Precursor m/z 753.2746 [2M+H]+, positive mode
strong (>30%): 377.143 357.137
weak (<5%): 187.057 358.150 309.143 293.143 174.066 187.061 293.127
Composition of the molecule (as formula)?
C18H18F2N4O3
Which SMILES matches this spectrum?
CCn1nnc2cc(C(=O)NCc3ccc(OC(F)F)c(OC)c3)ccc21
Instrument:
Bruker timsTOF Pro 2
Energy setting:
40 eV
CCS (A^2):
251.7
